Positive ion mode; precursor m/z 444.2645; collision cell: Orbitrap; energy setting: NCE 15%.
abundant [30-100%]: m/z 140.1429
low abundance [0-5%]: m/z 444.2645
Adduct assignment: [M+H]+. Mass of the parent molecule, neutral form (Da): 443.2573. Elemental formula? C28H33N3O2. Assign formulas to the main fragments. 140.1429 C9H18N+. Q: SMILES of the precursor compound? CCCCN1C(=O)c2ccccc2C(C(=O)NCCc2c[nH]c3ccccc23)C12CCCC2. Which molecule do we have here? EiM08-30567.
